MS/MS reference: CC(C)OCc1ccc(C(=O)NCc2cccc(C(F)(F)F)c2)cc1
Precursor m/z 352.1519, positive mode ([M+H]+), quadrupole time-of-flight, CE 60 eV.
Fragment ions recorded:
Product m/z	83.0294	93.0335	109.0449	119.0293	120.0426	121.0286	139.0356	159.0419
Abundance	2	6	49	8	5	13	6	100
CCS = 191.8
